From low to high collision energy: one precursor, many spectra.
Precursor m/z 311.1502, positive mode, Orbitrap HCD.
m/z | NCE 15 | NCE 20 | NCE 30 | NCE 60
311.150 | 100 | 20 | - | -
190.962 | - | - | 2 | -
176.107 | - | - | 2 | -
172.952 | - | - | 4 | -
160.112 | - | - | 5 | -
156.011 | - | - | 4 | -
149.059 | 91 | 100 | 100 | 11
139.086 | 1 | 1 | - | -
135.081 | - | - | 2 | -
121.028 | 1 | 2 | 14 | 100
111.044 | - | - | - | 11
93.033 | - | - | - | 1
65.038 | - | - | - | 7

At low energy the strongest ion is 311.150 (C17H19N4O2+), but at high energy 121.028 (C7H5O2+) outgrows it.
- Which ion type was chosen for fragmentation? [M+H]+
- Proposed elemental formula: C17H18N4O2
- Structural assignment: c1cc(OCC)ccc1C(=O)Nc1nc2cccnc2n1CC
